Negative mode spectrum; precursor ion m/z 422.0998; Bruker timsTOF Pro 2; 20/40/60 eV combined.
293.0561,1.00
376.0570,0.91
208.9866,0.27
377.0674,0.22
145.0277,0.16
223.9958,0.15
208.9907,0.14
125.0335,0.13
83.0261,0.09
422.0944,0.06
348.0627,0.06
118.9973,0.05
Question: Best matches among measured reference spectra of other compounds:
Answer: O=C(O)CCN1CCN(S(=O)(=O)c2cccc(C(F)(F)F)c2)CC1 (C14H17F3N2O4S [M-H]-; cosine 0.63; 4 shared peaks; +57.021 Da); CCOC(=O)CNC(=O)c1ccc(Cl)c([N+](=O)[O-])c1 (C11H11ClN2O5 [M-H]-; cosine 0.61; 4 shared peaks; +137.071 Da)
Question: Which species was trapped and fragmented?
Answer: [M-H]-
Question: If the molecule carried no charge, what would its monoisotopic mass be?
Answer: 423.1076
Question: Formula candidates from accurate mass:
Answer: C14H22F4NO7P (+0.2 ppm), C16H20F3N3O5S (-1.2 ppm), C13H27ClFN3O5S2 (+1.4 ppm); 212 CHNOPSFCl formulas within 10 ppm
Question: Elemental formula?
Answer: C16H20F3N3O5S
Question: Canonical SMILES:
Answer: CCOC(=O)NCC(=O)N1CCN(S(=O)(=O)c2cccc(C(F)(F)F)c2)CC1
